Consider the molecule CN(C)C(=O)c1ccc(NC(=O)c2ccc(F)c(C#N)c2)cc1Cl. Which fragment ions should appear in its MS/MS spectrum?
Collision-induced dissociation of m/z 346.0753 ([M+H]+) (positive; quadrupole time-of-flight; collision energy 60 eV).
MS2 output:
strong (>30%): 120.025 [C7H3FN+] 148.020 [C8H3FNO+] 148.031
medium (5-30%): 72.046 [C3H6NO+] 99.000 99.011 100.019 126.996 154.991
weak (<5%): 138.036 [C7H5FNO+] 147.036
CCS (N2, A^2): 185.6
